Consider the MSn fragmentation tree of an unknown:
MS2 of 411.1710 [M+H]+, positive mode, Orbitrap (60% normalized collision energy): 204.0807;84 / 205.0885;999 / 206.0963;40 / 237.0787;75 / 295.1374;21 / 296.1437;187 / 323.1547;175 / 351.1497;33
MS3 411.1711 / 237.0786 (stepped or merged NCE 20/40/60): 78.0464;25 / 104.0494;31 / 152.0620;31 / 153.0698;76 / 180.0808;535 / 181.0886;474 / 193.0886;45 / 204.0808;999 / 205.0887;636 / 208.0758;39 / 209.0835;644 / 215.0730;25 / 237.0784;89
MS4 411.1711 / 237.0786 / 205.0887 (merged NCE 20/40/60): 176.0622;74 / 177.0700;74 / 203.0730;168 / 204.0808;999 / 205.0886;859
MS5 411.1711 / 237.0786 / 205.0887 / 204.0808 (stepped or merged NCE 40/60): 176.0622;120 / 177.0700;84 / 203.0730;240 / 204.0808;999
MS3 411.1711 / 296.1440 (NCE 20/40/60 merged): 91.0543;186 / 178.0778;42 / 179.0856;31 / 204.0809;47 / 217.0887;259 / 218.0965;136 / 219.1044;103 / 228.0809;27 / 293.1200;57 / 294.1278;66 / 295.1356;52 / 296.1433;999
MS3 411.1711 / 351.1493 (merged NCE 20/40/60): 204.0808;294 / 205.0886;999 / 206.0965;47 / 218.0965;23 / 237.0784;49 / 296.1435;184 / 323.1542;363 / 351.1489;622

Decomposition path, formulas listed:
C26H23N2O3+, minus C2H4O2 gives C24H19N2O+
Question: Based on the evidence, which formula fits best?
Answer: C26H22N2O3
Question: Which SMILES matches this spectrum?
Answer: COC(=O)C(Cc1ccccc1)NC(=O)c1cc(-c2ccccc2)nc2ccccc12
